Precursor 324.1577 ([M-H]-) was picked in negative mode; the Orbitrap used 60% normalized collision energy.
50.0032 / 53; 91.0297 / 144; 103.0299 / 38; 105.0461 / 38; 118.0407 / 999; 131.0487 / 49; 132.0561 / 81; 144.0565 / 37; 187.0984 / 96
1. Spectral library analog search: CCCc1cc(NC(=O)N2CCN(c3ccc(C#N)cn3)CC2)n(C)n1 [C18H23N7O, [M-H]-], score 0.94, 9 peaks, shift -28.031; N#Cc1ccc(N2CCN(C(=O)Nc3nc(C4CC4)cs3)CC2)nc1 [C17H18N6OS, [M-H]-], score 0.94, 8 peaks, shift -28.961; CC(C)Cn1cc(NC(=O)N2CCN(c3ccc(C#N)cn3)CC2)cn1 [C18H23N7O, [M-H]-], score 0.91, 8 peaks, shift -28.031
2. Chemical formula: C16H19N7O
3. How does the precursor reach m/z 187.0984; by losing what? C6H7N3O
4. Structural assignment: C1CN(C(=O)Nc2cnn(CC)c2)CCN1c1ccc(C#N)cn1
